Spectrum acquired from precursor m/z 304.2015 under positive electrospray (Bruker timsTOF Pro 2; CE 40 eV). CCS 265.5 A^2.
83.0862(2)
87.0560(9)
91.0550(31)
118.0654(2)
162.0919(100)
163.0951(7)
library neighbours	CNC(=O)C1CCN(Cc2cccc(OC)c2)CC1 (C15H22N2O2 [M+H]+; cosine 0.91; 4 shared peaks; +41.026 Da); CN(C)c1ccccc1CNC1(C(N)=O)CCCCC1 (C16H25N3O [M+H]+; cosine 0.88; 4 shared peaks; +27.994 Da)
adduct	[M+H]+
neutral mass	303.1947
candidate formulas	C17H25N3O2 (-1.5 ppm), C12H25F4N3O (+2.8 ppm), C14H26FN3O3 (-5.3 ppm), C15H30NO3P (-6.9 ppm), C16H30ClNO2 (-7.5 ppm); 10 CHNOPSFCl formulas within 10 ppm
formula	C17H25N3O2
groups	amide, urea, benzene ring
smiles	c1(CC(=O)NCCNC(=O)NC2CCCC2C)ccccc1
